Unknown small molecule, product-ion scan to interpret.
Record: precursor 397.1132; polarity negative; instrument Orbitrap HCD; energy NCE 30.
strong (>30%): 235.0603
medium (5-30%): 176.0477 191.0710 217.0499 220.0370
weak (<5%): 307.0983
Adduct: [M-H]-
Neutral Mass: 398.1213
Precursor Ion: C18H21O10-
Fragments: 235.0603 C12H11O5-; 191.0710 C11H11O3-; 176.0477 C10H8O3-
Neutral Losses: C6H10O5 (an anhydrohexose) to 235.0603
Formula: C18H22O10
Rdbe: 8
Class: Organic oxygen compounds > Organooxygen compounds > Carbohydrates and carbohydrate conjugates
Groups: carboxylic acid; alcohol; methoxy; glycoside; benzene ring; furan
Smiles: COc1cc2occc2c(OC2OC(CO)C(O)C(O)C2O)c1CCC(=O)O
Name: 5-Benzofuranpropanoic acid, 4-(beta-D-glucopyranosyloxy)-6-methoxy-
